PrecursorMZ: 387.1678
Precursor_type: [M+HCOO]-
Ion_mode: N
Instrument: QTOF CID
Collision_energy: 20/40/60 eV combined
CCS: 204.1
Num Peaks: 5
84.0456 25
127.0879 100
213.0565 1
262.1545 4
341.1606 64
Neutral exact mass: 342.1692
Elemental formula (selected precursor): C19H23N4O5-
Annotate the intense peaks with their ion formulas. 341.1606 C18H21N4O3-; 127.0879 C6H11N2O-; 84.0456 C4H6NO-
What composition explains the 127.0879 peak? C6H11N2O-
Which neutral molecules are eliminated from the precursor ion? CH2O2 (formic acid from the adduct) to 341.1606
Top-ranked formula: C18H22N4O3
Ring/double-bond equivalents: 10
Substructure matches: amide; urea; benzene ring; pyrrolidine
2D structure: CNC(=O)C1CCN(C(=O)NCc2coc(-c3ccc(C)cc3)n2)C1
